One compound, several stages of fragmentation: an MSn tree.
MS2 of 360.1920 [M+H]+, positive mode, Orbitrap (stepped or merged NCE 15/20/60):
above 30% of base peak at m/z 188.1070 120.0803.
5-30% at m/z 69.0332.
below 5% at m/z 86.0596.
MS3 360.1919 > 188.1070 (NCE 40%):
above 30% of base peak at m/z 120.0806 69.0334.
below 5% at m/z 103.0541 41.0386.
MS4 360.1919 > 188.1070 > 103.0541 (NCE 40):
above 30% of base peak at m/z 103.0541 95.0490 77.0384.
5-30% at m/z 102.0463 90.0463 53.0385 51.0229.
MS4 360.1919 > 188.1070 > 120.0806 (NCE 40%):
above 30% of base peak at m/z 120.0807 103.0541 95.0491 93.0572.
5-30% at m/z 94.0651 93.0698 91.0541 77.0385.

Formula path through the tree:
C19H26N3O4+ -(C7H12N2O3)-> C12H14NO+ -(C4H7NO)-> C8H7+
C19H26N3O4+ -(C7H12N2O3)-> C12H14NO+ -(C4H4O)-> C8H10N+
FORMULA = C19H25N3O4
SMILES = CC(=O)N1CC(O)CC1C(=O)NC(C)c1ccc(NC(=O)C2CC2)cc1
NAME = (2R,4R)-1-acetyl-N-[1-(4-cyclopropaneamidophenyl)ethyl]-4-hydroxypyrrolidine-2-carboxamide
